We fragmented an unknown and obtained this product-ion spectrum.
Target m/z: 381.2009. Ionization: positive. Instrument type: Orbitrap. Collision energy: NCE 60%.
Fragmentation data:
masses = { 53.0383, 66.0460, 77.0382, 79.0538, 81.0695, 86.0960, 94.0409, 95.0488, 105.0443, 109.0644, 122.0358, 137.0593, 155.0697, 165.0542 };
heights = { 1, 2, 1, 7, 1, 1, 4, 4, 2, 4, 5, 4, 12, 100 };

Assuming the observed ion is [M+H]+, M is 381.2009 - 1.0073 = 380.1936 Da.
formula_candidates=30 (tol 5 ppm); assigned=C19H28N2O6; error=-2.9 ppm; rdbe=7
Product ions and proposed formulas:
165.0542 C9H9O3+, loss of C10H20N2O3
155.0697 C8H11O3+, loss of C11H18N2O3
137.0593 C8H9O2+, loss of C11H20N2O4
122.0358 C7H6O2+, loss of C12H23N2O4
109.0644 C7H9O+, loss of C12H20N2O5
95.0488 C6H7O+, loss of C13H22N2O5
94.0409 C6H6O+, loss of C13H23N2O5
79.0538 C6H7+, loss of C13H22N2O6
Rough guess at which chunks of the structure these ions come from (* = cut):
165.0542 *C(=O)c1ccc(OC)c(OC)c1
137.0593 *c1ccc(OC)c(OC)c1
95.0488 *C(=O)C(*)CC(C)C
This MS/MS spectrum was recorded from COC(=O)C(CC(C)C)NC(=O)CCNC(=O)c1ccc(OC)c(OC)c1, which has the formula C19H28N2O6.
